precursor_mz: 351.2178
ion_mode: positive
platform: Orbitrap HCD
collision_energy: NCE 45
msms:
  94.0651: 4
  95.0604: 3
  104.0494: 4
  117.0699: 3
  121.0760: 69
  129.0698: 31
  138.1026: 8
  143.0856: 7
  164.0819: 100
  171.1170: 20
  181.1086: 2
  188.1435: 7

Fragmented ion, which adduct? [M+H]+. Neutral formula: C21H26N4O. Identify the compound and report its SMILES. O=C(NC1CCc2nc[nH]c2C1)NC1C2CCC1Cc1ccccc1C2. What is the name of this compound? 1-(4,5,6,7-tetrahydro-1H-1,3-benzodiazol-5-yl)-3-{tricyclo[8.2.1.0,3,8]trideca-3,5,7-trien-13-yl}urea.
